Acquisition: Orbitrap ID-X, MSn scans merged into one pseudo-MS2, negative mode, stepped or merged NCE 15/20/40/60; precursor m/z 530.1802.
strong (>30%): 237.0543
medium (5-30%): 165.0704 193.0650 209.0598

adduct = [M+HCOO]-
neutral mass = 485.1838
candidate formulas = C16H31F4N3O7S (+0.2 ppm), C29H27NO6 (-3.8 ppm), C17H28Cl2F3N9 (+4.8 ppm), C18H32FN3O9S (-4.8 ppm), C20H35ClF2N3O2PS (-5.0 ppm); 137 CHNOPSFCl formulas within 5 ppm
formula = C29H27NO6
rdbe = 17
groups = ester, amide, benzene ring
smiles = c1ccccc1-c1cc(=O)oc2cc(OCC(=O)NC(Cc3ccccc3)C(=O)OC(C)C)ccc12
name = EiM07-30168
